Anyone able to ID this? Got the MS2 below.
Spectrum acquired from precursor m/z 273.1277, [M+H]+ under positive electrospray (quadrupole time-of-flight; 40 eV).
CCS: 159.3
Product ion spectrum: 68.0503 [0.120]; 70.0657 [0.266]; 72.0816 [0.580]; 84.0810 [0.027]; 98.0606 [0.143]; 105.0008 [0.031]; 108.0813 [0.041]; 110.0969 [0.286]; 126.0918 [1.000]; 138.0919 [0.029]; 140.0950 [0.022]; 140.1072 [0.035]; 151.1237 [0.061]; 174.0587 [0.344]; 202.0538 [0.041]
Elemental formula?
C12H20N2O3S
Proposed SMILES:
O=C(C1CCN(S(=O)(=O)C2CC2)C1)N1CCCC1
